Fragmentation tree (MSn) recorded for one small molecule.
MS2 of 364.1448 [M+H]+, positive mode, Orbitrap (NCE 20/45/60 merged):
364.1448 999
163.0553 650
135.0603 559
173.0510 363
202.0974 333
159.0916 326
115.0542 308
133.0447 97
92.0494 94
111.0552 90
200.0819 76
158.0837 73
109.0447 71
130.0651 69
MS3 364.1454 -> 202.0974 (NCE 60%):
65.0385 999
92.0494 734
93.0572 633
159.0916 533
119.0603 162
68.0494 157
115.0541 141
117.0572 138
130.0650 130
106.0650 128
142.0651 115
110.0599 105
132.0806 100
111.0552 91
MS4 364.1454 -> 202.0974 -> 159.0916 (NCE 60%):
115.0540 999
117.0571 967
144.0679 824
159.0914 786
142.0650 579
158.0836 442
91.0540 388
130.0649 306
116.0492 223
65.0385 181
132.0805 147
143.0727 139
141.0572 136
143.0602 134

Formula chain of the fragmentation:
C21H19FN3O2+ -(C10H7FO)-> C11H12N3O+ -(CHNO)-> C10H11N2+
formula: C21H18FN3O2
smiles: c1cc(F)ccc1C1CC1C(=O)Nc1ccc(Oc2nccc(C)n2)cc1
